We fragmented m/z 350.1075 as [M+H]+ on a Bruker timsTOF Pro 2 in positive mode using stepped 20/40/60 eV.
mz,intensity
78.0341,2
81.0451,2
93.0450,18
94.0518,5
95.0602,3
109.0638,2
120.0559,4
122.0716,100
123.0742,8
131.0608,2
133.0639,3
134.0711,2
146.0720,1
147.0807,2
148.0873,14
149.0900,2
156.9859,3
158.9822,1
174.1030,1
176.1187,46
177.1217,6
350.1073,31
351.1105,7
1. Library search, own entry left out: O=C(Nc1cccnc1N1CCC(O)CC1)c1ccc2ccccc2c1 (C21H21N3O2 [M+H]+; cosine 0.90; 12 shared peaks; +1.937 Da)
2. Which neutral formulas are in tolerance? C17H17ClFN3O2 (+2.6 ppm), C10H22ClF2N5S2 (+8.3 ppm), C14H17F2NO7 (+8.4 ppm), C15H16ClF4N3 (+9.6 ppm); 84 CHNOPSFCl formulas within 10 ppm
3. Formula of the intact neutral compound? C17H17ClFN3O2
4. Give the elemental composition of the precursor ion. C17H18ClFN3O2+
5. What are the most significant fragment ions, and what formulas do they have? 176.1187 C10H14N3+; 156.9859 C7H3ClFO+; 148.0873 C8H10N3+; 122.0716 C6H8N3+; 120.0559 C6H6N3+; 95.0602 C5H7N2+; 93.0450 C5H5N2+
6. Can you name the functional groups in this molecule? amide; alcohol; benzene ring; pyridine; piperidine; aryl fluoride; aryl chloride
7. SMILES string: O=C(Nc1cccnc1N1CCC(O)CC1)c1ccc(Cl)cc1F
